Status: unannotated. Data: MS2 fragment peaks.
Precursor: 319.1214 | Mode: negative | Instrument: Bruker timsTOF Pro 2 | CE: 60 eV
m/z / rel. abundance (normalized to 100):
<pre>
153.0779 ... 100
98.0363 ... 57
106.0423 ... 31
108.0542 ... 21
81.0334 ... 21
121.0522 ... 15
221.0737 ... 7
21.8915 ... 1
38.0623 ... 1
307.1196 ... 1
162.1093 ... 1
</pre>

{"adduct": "[M-H]-", "formula": "C15H17FN4O3", "groups": "amide, methoxy, benzene ring, aryl fluoride", "smiles": "COc1ccc(CC(=O)NC2CCOC2c2ncn[nH]2)c(F)c1", "name": "2-(2-fluoro-4-methoxyphenyl)-N-[(2R,3S)-2-(1H-1,2,4-triazol-5-yl)oxolan-3-yl]acetamide"}
